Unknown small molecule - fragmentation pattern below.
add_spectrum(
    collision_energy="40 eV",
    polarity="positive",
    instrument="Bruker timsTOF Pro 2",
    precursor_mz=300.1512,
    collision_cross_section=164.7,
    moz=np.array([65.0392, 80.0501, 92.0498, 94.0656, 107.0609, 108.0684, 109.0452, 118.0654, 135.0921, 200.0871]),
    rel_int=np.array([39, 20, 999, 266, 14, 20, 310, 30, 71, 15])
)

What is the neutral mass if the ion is [M+H]+? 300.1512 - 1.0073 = 299.1439 Da.
Accurate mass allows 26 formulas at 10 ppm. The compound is C17H18FN3O (+1.8 ppm, 10 rings plus double bonds).
MS2 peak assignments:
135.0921 C8H11N2+, loss of C9H8FNO
109.0452 C7H6F+, loss of C10H13N3O; fluorobenzyl
94.0656 C6H8N+, loss of C11H11FN2O
92.0498 C6H6N+, loss of C11H13FN2O
Parts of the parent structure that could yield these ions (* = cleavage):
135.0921 *CC(*)NCc1cccnc1
109.0452 *Cc1ccc(F)cc1
94.0656 *Cc1cccnc1
92.0498 *Cc1cccnc1
The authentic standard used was 1-[(4-fluorophenyl)methyl]-3-{[(pyridin-3-yl)methyl]amino}pyrrolidin-2-one, C17H18FN3O, SMILES O=C1C(NCc2cccnc2)CCN1Cc1ccc(F)cc1.
